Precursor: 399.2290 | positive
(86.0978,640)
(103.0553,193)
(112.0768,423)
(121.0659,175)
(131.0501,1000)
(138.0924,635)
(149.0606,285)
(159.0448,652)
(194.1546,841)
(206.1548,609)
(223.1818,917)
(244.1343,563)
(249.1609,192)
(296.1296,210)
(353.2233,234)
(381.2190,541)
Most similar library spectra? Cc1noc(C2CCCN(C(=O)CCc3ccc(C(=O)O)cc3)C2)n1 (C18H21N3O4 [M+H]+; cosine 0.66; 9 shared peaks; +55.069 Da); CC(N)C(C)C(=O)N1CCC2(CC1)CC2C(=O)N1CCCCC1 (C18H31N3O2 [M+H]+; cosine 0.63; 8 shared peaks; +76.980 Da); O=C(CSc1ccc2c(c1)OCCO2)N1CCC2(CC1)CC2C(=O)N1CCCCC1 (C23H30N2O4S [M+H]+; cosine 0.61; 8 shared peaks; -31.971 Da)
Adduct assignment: [M+H]+
Exact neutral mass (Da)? 398.2206
Elemental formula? C23H30N2O4
Any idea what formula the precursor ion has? C23H31N2O4+
Assigned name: 2-{3-oxo-3-[1-(piperidine-1-carbonyl)-6-azaspiro[2.5]octan-6-yl]propyl}benzoic acid
Which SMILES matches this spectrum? O=C(O)c1ccccc1CCC(=O)N1CCC2(CC1)CC2C(=O)N1CCCCC1
Instrument: Bruker timsTOF Pro 2
Which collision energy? 40 eV
CCS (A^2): 199.1
